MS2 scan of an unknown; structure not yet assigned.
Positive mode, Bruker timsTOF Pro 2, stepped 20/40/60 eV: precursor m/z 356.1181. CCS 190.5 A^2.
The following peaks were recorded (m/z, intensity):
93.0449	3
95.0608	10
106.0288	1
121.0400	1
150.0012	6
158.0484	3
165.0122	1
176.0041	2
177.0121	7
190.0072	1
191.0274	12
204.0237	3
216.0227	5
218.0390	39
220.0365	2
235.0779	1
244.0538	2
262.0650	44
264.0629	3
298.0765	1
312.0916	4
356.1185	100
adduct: [M+H]+
formula: C17H17N5O2S
smiles: c1(C)cnc(C(=O)Nc2ccc3nc(N4CCOCC4)sc3c2)cn1
